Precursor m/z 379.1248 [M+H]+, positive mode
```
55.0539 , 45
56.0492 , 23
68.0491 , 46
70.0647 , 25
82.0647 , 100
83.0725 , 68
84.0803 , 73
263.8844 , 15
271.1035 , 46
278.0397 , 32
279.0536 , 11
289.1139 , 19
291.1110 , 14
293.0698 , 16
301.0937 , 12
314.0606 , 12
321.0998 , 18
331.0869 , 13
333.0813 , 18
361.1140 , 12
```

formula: C17H16F6N2O
precursor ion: C17H17F6N2O+
diagnostic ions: 84.0803 = tetrahydropyridinium (piperidine type)
name: mefloquine
smiles: OC(c1cc(C(F)(F)F)nc2c(C(F)(F)F)cccc12)C1CCCCN1
instrument: Orbitrap ID-X
collision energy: NCE 60%
